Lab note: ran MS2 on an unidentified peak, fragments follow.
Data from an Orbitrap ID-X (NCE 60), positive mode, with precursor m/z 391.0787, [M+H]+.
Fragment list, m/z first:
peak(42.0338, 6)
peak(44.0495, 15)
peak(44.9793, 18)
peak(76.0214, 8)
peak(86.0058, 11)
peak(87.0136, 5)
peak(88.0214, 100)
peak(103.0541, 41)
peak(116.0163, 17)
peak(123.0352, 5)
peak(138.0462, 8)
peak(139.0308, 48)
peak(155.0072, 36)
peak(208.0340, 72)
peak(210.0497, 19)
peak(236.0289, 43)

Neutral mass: 390.0717
Precursor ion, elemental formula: C18H17ClFN4OS+
Provide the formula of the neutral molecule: C18H16ClFN4OS
rdbe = 12
2D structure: c1(Cl)ccc(CCNC(=O)c2sc(Nc3ccc(F)cn3)nc2C)cc1
